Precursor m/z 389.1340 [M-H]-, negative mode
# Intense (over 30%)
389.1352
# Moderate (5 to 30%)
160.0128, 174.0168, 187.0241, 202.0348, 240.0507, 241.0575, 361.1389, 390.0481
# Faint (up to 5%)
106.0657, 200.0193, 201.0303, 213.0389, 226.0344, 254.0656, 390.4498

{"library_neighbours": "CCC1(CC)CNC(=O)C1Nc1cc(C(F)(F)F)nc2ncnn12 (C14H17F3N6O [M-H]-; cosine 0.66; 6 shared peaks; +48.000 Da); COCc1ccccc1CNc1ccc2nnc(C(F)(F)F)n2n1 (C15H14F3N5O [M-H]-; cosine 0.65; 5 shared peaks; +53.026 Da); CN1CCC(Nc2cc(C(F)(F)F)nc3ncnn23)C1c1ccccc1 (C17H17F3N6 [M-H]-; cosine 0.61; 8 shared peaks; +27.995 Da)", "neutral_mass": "390.1416", "formula": "C18H17F3N6O", "fragments": "361.1389 C17H16F3N6-, 254.0656 C10H7F3N5-, 240.0507 C9H5F3N5-, 226.0344 C8H3F3N5-, 202.0348 C6H3F3N5-, 187.0241 C6H2F3N4-", "smiles": "c1cc(N2CCCC(Nc3cc(C(F)(F)F)nc4ncnn34)C2=O)ccc1C", "instrument": "Bruker timsTOF Pro 2", "collision_energy": "20/40/60 eV combined", "ccs": "193.3"}
